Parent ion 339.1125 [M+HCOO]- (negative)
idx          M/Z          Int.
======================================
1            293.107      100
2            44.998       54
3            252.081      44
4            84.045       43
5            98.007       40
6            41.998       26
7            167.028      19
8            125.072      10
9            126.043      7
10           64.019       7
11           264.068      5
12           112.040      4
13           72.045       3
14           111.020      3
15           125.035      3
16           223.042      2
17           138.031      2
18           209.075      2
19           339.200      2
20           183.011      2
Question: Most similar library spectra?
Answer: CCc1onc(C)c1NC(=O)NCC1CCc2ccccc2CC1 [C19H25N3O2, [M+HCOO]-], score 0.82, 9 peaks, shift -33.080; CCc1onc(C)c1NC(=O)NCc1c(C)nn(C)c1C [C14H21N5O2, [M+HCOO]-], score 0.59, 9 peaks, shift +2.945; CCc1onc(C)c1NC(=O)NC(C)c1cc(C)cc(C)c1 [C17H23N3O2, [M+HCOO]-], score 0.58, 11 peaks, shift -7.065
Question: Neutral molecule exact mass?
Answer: 294.1150
Question: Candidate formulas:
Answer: C13H18N4O2S (-2.5 ppm), C15H19ClN2O2 (+2.7 ppm), C14H24Cl2O2 (-3.5 ppm), C13H15F5N2 (-4.2 ppm); 15 CHNOPSFCl formulas within 5 ppm
Question: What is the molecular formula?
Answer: C13H18N4O2S
Question: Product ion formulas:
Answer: 293.107 C13H17N4O2S-, 98.007 C4H4NS-, 84.045 C4H6NO-
Question: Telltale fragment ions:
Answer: 41.998 = cyanate
Question: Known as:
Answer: 3-(5-ethyl-3-methyl-1,2-oxazol-4-yl)-1-[1-(5-methyl-1,3-thiazol-2-yl)ethyl]urea
Question: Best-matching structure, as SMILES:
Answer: CCc1onc(C)c1NC(=O)NC(C)c1ncc(C)s1
Question: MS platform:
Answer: Orbitrap ID-X, MSn scans merged into one pseudo-MS2
Question: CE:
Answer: NCE 15/20/40/60 merged
